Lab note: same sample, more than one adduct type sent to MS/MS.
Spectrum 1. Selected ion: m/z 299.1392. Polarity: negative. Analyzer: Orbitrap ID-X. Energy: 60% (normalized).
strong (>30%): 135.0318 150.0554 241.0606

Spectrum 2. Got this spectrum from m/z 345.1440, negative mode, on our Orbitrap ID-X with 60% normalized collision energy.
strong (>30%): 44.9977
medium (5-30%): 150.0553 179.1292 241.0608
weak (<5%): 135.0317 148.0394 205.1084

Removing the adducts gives 300.1465 from 299.1392 as [M-H]-, 300.1458 from 345.1440 as [M+HCOO]-.
Question: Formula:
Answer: C17H20N2O3
Question: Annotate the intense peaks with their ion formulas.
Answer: from the [M-H]- precursor, 241.0606 C13H9N2O3-, 150.0554 C8H8NO2-
Question: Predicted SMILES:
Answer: CCCOc1ccc(CNC(=O)c2cccnc2)cc1OC
